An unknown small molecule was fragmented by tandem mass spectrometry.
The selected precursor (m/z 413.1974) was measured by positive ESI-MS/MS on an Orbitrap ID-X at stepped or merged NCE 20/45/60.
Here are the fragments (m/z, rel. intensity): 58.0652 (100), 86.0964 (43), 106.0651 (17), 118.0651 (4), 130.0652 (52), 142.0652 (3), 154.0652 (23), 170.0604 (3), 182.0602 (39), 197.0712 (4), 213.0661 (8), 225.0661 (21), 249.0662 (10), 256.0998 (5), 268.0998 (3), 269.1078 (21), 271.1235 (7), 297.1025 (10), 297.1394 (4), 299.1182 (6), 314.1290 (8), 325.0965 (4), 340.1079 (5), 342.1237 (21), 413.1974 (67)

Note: [M+H]+ assumed; M = 413.1974 - 1.0073 = 412.1901 Da.
58 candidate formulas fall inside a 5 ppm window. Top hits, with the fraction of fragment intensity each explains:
C16H26FN8O2P +0.2 ppm, 96%
C25H24N4O2 +0.5 ppm, 100%
C15H22F2N10O2 +1.4 ppm, 91%
C22H28ClF3N2 +2.0 ppm, 82%
C20H25ClN8 +2.6 ppm, 81%
Fragment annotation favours C25H24N4O2, with a +0.5 ppm error and RDBE of 16.
Breaking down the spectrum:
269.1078 C19H13N2+, loss of C6H12N2O2
154.0652 C11H8N+, loss of C14H17N3O2
130.0652 C9H8N+, loss of C16H17N3O2; indolylmethyl (quinolinium)
86.0964 C5H12N+, loss of C20H13N3O2
58.0652 C3H8N+, loss of C22H17N3O2; dimethyliminium
Matched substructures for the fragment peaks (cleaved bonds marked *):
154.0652 *CCCn1cc(*)c2ccccc21
130.0652 *Cn1cc(*)c2ccccc21
86.0964 *CCCN(C)C
58.0652 *CN(C)C
To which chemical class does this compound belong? Indoles and derivatives / N-alkylindoles
It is bisindolylmaleimide i, C25H24N4O2; SMILES string CN(C)CCCn1cc(C2=C(c3c[nH]c4ccccc34)C(=O)NC2=O)c2ccccc21.
